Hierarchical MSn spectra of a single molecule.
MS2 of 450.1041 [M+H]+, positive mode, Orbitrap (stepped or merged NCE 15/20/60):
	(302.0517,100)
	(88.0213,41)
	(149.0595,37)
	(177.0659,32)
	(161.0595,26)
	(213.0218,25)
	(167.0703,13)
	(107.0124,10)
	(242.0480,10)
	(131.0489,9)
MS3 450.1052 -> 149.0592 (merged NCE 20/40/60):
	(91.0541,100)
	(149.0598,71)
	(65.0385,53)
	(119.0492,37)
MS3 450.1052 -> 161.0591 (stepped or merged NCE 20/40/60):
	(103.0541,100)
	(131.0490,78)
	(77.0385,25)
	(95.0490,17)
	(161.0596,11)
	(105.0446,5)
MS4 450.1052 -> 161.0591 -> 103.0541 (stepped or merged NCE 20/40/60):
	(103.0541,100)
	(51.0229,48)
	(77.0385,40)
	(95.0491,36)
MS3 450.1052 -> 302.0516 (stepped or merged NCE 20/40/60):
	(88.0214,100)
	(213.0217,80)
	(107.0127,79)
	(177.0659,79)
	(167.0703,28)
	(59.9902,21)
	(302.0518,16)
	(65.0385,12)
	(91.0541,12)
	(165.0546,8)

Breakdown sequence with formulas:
C21H24NO6S2+ -(C12H15NO4S2)-> C9H9O2+
C21H24NO6S2+ -(C11H15NO4S2)-> C10H9O2+ -(C2H2O2)-> C8H7+
C21H24NO6S2+ -(C9H8O2)-> C12H16NO4S2+
FORMULA: C21H23NO6S2
SMILES: O=S(=O)(c1ccc2c(c1)OCCCO2)N1CCSC(c2ccc3c(c2)OCO3)CC1
